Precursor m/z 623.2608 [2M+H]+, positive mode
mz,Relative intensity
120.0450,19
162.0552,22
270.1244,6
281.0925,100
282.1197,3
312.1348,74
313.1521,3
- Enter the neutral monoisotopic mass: 311.1270
- Which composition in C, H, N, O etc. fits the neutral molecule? C17H17N3O3
- Elemental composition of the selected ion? C34H35N6O6+
- Annotate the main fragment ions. 312.1348 C17H18N3O3+; 281.0925 C16H13N2O3+; 162.0552 C9H8NO2+
- Propose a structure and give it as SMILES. CNC(=O)c1ccc(NC(=O)c2ccc(NC(C)=O)cc2)cc1
- Which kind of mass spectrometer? Bruker timsTOF Pro 2
- CE: stepped 20/40/60 eV
- CCS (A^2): 206.9
